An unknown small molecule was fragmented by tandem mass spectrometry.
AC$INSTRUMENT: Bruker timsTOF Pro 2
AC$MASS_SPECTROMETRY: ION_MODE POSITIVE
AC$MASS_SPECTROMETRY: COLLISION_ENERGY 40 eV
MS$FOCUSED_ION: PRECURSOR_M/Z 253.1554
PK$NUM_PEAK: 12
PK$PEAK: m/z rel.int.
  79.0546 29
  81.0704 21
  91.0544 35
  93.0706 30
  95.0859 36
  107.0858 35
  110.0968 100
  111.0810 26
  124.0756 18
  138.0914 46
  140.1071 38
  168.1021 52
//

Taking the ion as [M+H]+, the neutral mass is 253.1554 - 1.0073 = 252.1481 Da.
With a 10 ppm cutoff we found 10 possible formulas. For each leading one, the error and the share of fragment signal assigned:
C13H20N2O3 +2.9 ppm, 100%
C11H22F2N2S +3.8 ppm, 34%
C11H17FN6 -6.9 ppm, 83%
C7H21N6O2P +7.0 ppm, 76%
C13H20F4 -7.9 ppm, 12%
For C13H20N2O3, m/z 168.1021 corresponds to C9H14NO2+; C11H17FN6 offers no such fragment.
Consensus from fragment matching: C13H20N2O3 (+2.9 ppm error, RDBE 5).
The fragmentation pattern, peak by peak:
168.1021 C9H14NO2+, loss of C4H7NO
140.1071 C8H14NO+, loss of C5H7NO2
138.0914 C8H12NO+, loss of C5H9NO2
110.0968 C7H12N+, loss of C6H9NO3
107.0858 C8H11+, loss of C5H10N2O3
95.0859 C7H11+, loss of C6H10N2O3
93.0706 C7H9+, loss of C6H12N2O3
91.0544 C7H7+, loss of C6H14N2O3
79.0546 C6H7+, loss of C7H14N2O3
Rough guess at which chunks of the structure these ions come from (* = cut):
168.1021 *C(=O)N1CC(C)(C)C2COCC21
140.1071 *N1CC(C)(C)C2COCC21
138.0914 *N1CC(C)(C)C2COCC21
Conclusion: rac-2-[(3aR,6aS)-3,3-dimethyl-hexahydro-1H-furo[3,4-b]pyrrol-1-yl]-N-cyclopropyl-2-oxoacetamide, C13H20N2O3, CC1(C)CN(C(=O)C(=O)NC2CC2)C2COCC21.
Caveat: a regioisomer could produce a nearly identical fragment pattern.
